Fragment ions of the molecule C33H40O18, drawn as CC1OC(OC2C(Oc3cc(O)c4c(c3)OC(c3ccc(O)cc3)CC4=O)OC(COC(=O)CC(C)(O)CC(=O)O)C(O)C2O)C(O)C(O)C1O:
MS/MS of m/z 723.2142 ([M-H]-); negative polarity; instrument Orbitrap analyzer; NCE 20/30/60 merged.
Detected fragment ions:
strong (>30%): 119.050 [C8H7O-] 151.004 [C7H3O4-]
medium (5-30%): 65.003 [C4HO-] 93.034 [C6H5O-] 107.014 [C6H3O2-] 125.024 [C6H5O3-] 177.019 [C9H5O4-] 271.060 [C15H11O5-]
weak (<5%): 57.034 [C3H5O-] 83.013 [C4H3O2-] 101.024 [C4H5O3-] 145.029 [C9H5O2-] 165.019 [C8H5O4-] 227.071 [C14H11O3-] 579.171 [C27H31O14-]
